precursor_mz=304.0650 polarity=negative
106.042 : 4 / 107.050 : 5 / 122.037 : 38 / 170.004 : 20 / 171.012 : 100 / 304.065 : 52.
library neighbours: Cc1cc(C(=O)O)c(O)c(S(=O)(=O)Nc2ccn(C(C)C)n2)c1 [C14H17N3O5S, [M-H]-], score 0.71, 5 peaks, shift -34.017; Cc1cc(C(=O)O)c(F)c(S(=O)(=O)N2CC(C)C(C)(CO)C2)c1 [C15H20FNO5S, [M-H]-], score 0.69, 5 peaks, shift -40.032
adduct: [M-H]-
formula: C15H15NO4S
precursor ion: C15H14NO4S-
fragments: 171.012 C7H7O3S-; 170.004 C7H6O3S-; 107.050 C7H7O-
smiles: Cc1ccc(O)c(S(=O)(=O)N2CCOc3ccccc32)c1
instrument: Bruker timsTOF Pro 2
collision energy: 20 eV
ccs: 162.9
